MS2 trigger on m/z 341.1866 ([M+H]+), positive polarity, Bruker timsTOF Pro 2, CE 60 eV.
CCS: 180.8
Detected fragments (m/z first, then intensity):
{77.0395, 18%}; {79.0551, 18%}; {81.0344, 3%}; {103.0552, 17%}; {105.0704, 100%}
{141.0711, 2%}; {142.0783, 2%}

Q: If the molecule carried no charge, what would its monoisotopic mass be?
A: 340.1787
Q: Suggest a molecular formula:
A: C20H24N2O3
Q: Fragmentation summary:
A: 105.0704 C8H9+; 79.0551 C6H7+; 77.0395 C6H5+
Q: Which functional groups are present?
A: amide; lactam; benzene ring; furan
Q: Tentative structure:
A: CCN(Cc1ccoc1)C(=O)C1CCC(=O)N1Cc1ccc(C)cc1
